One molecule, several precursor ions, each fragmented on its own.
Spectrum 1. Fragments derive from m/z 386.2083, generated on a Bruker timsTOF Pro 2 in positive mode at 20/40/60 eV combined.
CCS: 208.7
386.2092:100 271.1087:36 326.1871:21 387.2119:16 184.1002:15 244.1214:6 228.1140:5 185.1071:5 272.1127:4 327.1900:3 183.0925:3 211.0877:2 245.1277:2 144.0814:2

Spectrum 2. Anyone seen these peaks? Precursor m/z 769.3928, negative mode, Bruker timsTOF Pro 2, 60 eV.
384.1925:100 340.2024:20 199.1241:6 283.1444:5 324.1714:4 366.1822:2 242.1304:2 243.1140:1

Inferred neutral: 385.2010 from 386.2083 as [M+H]+; 385.2000 from 769.3928 as [2M-H]-
FORMULA	C21H27N3O4
FRAGMENTS	from the [2M-H]- precursor, 384.1925 C21H26N3O4-, 340.2024 C20H26N3O2-, 324.1714 C19H22N3O2-, 283.1444 C17H19N2O2-, 199.1241 C13H15N2-
SMILES	Cc1nn(-c2ccc(C(=O)NC(C)C3CCCO3)cc2)c(C)c1CCC(=O)O
